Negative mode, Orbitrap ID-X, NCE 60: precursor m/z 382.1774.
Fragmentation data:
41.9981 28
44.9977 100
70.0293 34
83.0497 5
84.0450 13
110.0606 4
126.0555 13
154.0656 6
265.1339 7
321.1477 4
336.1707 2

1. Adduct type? [M+HCOO]-
2. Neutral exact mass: 337.1790
3. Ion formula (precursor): C21H24N3O4-
4. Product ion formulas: 84.0450 C4H6NO-, 70.0293 C3H4NO-, 41.9981 CNO-
5. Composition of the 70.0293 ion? C3H4NO-
6. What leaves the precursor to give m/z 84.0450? C17H18N2O3
7. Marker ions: 41.9981 = cyanate
8. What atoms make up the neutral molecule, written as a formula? C20H23N3O2
9. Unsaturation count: 11
10. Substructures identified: amide, lactam, benzene ring, pyridine
11. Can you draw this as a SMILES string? CC(NC(=O)C1(C)CCC(=O)NC1)c1ccc(-c2cccnc2)cc1
